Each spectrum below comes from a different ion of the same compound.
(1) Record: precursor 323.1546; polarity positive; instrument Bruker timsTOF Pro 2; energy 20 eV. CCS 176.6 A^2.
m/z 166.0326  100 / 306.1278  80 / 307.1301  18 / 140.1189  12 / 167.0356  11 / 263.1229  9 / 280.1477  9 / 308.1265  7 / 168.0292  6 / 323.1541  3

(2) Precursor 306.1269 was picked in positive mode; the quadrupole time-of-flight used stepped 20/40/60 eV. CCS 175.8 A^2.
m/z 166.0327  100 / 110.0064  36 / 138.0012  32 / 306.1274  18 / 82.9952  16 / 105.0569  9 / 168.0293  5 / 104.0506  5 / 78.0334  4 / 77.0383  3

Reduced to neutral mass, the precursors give 322.1473 from 323.1546 as [M+H]+; 322.1462 from 306.1269 as [M+H-NH3]+.
FORMULA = C15H22N4O2S
FRAGMENTS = from the [M+H-NH3]+ precursor, 166.0327 C8H8NOS+, 138.0012 C6H4NOS+, 110.0064 C5H4NS+, 105.0569 C7H7N+, 104.0506 C7H6N+
SMILES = O=C(c1ccc(SCC)nc1)N1CCCCC1CNC(N)=O
NAME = ({1-[6-(ethylsulfanyl)pyridine-3-carbonyl]piperidin-2-yl}methyl)urea
